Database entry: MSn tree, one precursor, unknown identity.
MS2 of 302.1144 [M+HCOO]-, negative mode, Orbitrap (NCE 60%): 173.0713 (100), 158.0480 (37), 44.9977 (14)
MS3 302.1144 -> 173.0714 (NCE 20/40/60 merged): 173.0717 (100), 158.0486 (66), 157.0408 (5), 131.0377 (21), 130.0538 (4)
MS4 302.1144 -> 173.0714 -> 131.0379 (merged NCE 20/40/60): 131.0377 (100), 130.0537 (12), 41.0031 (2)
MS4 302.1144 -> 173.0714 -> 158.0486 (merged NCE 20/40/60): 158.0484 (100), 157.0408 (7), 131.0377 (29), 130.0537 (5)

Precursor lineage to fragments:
C15H16N3O4- -(C5H7NO3)-> C10H9N2O- -(C2H4N)-> C8H5NO-
C15H16N3O4- -(C5H7NO3)-> C10H9N2O- -(CH3)-> C9H6N2O-
1. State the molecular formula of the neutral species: C14H15N3O2
2. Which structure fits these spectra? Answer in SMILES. Cn1c(=O)ccc2ccc(NC(=O)NC3CC3)cc21
